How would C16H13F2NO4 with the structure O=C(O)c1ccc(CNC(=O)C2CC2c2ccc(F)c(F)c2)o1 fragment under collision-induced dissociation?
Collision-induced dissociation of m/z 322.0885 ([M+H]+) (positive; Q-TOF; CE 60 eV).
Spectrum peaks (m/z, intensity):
79.0182 100 (C5H3O+)
97.0288 36 (C5H5O2+)
125.0239 31 (C6H5O3+)
127.0358 52 (C7H5F2+)
133.0454 65 (C9H6F+)
151.0360 22 (C9H5F2+)
153.0518 21 (C9H7F2+)
163.0359 54 (C10H5F2+)
